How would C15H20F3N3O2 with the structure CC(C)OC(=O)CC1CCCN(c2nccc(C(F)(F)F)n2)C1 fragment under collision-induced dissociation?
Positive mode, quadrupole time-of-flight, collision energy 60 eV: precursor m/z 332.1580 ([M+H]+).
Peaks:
79.0553 166
129.0265 233
147.0172 200 [C5H2F3N2+]
156.0375 307
176.0438 999 [C6H5F3N3+]
190.0593 529 [C7H7F3N3+]
202.0594 336 [C8H7F3N3+]
216.0749 209 [C9H9F3N3+]
CCS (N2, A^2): 174.5
